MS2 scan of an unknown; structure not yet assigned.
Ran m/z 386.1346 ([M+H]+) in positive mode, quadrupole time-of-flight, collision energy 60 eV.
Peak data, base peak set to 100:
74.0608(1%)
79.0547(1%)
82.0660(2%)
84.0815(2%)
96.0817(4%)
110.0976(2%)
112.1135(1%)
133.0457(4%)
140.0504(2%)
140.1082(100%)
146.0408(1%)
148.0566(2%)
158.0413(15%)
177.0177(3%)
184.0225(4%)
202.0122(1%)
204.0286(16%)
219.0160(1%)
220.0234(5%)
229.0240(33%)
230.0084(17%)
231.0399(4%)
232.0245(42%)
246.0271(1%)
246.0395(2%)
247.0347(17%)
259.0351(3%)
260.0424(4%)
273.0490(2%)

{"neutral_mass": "385.1260", "fragments": "247.0347 C12H8FN2OS+; 229.0240 C12H6FN2S+; 140.1082 C8H14NO+", "formula": "C20H20FN3O2S", "rdbe": "12", "smiles": "O=c1[nH]c(CN2CCOC3CCCC32)nc2cc(-c3ccc(F)cc3)sc12"}
